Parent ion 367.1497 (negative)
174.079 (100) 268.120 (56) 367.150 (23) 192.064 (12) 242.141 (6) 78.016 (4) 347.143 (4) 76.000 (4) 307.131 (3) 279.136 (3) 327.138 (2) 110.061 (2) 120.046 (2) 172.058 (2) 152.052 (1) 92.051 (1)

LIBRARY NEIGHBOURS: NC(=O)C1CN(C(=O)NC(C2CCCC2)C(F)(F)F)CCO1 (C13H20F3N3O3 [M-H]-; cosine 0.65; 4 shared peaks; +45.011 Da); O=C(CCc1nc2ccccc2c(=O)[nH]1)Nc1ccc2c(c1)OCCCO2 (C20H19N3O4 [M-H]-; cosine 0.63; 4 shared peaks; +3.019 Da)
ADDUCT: [M-H]-
FORMULA: C16H19F3N6O
FRAGMENTS: 268.120 C14H14N5O-, 192.064 C8H9F3NO-, 174.079 C8H8N5-
SMILES: Cn1nccc1-c1ccc(N2CCC(C(=O)NCC(F)(F)F)CC2)nn1
INSTRUMENT: Orbitrap ID-X
COLLISION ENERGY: NCE 30
